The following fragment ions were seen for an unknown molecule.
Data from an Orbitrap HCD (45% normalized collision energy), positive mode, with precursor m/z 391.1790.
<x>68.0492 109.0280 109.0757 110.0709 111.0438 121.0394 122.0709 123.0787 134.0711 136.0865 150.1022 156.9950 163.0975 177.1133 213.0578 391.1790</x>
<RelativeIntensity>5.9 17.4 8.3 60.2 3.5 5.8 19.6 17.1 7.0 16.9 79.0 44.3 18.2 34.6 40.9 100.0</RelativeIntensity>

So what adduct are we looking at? [M+H]+. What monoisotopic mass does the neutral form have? 390.1726. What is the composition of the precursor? C19H27N4O3S+. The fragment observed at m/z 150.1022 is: C8H12N3+. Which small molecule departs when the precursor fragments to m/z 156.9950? C13H22N4. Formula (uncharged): C19H26N4O3S. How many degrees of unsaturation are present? 9. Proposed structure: CCCCOc1ccc(S(=O)(=O)N2CCN(c3ncncc3C)CC2)cc1.
